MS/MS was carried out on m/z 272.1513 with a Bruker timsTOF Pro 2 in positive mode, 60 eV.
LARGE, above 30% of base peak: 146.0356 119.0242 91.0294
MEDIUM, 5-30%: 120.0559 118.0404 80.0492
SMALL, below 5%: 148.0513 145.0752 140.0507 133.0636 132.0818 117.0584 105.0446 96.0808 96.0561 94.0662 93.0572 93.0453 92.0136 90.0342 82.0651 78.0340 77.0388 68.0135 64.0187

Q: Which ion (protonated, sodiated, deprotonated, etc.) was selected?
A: [M+H]+
Q: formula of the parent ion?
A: C14H18N5O+
Q: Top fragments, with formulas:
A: 146.0356 C7H4N3O+, 120.0559 C6H6N3+, 118.0404 C6H4N3+, 82.0651 C5H8N+, 80.0492 C5H6N+
Q: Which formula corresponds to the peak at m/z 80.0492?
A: C5H6N+
Q: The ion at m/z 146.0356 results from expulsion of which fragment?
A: C7H14N2
Q: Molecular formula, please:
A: C14H17N5O
Q: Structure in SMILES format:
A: N1(C)CC2(CCN(C(=O)c3ccc4nncn4c3)C2)C1
